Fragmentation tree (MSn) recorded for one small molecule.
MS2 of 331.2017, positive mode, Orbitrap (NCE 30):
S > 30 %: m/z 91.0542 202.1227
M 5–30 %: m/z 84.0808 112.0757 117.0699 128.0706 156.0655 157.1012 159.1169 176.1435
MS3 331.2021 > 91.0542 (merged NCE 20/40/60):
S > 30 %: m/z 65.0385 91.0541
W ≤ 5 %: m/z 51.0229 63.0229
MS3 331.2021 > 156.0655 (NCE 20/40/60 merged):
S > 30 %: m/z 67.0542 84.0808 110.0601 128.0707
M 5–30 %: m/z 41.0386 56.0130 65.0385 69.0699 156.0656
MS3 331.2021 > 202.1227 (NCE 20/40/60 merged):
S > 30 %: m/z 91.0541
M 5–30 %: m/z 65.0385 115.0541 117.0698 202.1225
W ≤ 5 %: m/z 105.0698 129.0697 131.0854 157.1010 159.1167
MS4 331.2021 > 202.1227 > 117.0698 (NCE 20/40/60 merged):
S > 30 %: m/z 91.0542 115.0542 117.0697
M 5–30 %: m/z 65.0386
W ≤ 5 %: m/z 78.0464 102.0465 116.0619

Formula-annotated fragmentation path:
C19H27N2O3+ -(C12H20N2O3)-> C7H7+
C19H27N2O3+ -(C12H17N)-> C7H10NO3+
C19H27N2O3+ -(C6H11NO2)-> C13H16NO+ -(C4H7NO)-> C9H9+
Adduct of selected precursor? [M+H]+. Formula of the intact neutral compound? C19H26N2O3. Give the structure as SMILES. O=C(O)C1CCN(C(=O)N2CCC(Cc3ccccc3)CC2)CC1.
